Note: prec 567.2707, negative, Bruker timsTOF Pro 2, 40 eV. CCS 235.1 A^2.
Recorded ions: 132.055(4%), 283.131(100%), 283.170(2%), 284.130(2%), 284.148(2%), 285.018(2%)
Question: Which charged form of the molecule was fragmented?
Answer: [2M-H]-
Question: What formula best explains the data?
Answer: C14H16N6O
Question: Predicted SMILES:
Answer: Cc1ccc(NCC2CCOC2c2ncn[nH]2)nc1C#N
Question: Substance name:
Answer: 3-methyl-6-({[(2S,3S)-2-(1H-1,2,4-triazol-5-yl)oxolan-3-yl]methyl}amino)pyridine-2-carbonitrile
